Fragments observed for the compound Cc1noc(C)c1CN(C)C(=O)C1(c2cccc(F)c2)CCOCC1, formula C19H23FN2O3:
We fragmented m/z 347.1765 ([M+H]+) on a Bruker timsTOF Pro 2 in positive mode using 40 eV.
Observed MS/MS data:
68.049 48 C4H6N+
109.045 59 C7H6F+
110.060 64 C6H8NO+
123.061 30 C8H8F+
135.061 46 C9H8F+
146.053 12 C10H7F+
149.077 100 C10H10F+
151.092 10 C10H12F+
161.077 62 C11H10F+
179.087 73 C11H12FO+
